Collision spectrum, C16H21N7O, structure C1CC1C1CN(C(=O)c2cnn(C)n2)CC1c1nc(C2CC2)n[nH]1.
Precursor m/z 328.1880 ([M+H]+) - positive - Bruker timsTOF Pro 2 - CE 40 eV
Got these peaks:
ion 83.024: 58; ion 110.035: 1000; ion 110.072: 31; ion 123.079: 20; ion 136.088: 42; ion 148.088: 53; ion 160.087: 26; ion 174.103: 43; ion 175.102: 23; ion 186.104: 31; ion 187.110: 30; ion 189.117: 37; ion 190.135: 172; ion 202.135: 97
Ion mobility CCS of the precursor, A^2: 177.6
